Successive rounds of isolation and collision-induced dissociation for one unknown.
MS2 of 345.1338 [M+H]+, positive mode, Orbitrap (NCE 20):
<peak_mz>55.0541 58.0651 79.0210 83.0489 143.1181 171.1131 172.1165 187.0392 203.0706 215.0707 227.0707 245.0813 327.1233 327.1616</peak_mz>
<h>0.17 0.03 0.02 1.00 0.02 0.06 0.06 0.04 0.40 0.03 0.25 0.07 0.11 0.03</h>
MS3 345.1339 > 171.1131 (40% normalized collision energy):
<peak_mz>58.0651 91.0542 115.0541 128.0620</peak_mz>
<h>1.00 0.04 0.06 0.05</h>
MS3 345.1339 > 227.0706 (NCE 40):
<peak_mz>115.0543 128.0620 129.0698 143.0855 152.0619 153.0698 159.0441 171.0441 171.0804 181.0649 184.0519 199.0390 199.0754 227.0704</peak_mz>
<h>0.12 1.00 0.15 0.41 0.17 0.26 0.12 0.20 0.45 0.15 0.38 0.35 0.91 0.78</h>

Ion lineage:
C19H21O6+ -(C5H10O3)-> C14H11O3+
formula	C19H20O6
class	Pyranocoumarins
smiles	CC=C(C)C(=O)OC1c2c(ccc3ccc(=O)oc23)OC(C)(C)C1O
name	Qianhucoumarin A
